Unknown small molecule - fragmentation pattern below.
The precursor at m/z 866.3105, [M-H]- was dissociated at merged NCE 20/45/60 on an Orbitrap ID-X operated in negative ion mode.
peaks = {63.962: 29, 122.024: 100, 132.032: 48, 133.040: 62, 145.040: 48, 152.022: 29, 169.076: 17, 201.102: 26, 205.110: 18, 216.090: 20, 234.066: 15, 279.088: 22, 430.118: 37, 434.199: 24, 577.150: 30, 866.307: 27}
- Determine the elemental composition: C45H50ClN7O7S
- Which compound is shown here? Venetoclax
- Molecular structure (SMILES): CC1(C)CCC(CN2CCN(c3ccc(C(=O)NS(=O)(=O)c4ccc(NCC5CCOCC5)c([N+](=O)[O-])c4)c(Oc4cnc5[nH]ccc5c4)c3)CC2)=C(c2ccc(Cl)cc2)C1
